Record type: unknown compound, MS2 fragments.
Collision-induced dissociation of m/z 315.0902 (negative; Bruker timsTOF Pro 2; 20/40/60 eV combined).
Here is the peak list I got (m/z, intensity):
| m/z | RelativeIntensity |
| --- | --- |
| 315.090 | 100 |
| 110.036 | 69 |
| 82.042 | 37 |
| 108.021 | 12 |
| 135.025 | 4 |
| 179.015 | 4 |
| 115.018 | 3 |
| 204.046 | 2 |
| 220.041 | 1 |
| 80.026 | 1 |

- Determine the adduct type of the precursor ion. [M-H]-
- Molecular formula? C15H13FN4O3
- What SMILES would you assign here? c1(F)ccc(C(=O)N2CCOCC2c2nc[nH]n2)c2ccoc12
- Compound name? 4-(7-fluoro-1-benzofuran-4-carbonyl)-3-(1H-1,2,4-triazol-3-yl)morpholine
